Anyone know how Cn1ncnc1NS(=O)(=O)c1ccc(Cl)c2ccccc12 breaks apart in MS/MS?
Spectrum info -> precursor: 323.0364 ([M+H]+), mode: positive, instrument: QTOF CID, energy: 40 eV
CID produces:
Intense, > 30 % | 97.0509 [C3H5N4+] 161.0154 [C10H6Cl+]
Moderate, 5–30 % | 98.0586 126.0468 [C10H6+] 177.0102 189.0223
Ion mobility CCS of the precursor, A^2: 167.1
